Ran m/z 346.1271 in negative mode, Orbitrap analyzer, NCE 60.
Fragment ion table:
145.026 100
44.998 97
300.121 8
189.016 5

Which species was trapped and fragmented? [M+HCOO]-. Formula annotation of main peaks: 300.121 C15H17F3NO2-, 145.026 C7H4F3-. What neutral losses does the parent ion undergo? CH2O2 (formic acid from the adduct) to 300.121. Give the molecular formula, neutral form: C15H18F3NO2. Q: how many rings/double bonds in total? 6. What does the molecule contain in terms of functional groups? amide; benzene ring; trifluoromethyl. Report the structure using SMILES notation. CC1(CNC(=O)c2cccc(C(F)(F)F)c2)CCOCC1.
